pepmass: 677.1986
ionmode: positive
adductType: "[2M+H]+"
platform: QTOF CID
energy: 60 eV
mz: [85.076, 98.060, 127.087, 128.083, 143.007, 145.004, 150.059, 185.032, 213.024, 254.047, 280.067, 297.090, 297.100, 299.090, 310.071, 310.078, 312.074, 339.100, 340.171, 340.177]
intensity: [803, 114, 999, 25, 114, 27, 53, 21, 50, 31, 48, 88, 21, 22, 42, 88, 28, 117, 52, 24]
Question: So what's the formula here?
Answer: C15H16ClFN4O2
Question: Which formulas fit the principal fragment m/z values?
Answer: 127.087 C6H11N2O+, 98.060 C5H8NO+, 85.076 C4H9N2+
Question: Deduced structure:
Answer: CC(=O)N1CCC(N)(c2nc(Cc3cccc(Cl)c3F)no2)C1
